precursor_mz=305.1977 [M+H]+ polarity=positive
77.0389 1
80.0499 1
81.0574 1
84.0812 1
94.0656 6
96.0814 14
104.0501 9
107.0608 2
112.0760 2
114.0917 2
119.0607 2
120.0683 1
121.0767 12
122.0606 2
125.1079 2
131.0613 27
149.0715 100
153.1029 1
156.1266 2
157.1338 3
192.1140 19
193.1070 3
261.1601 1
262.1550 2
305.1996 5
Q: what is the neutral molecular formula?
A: C16H24N4O2
Q: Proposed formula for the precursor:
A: C16H25N4O2+
Q: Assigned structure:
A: CC(C)c1ncncc1C(=O)N1CCOC2CCN(C)CC21
Q: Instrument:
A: Bruker timsTOF Pro 2
Q: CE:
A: 40 eV
Q: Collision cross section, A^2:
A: 179.3
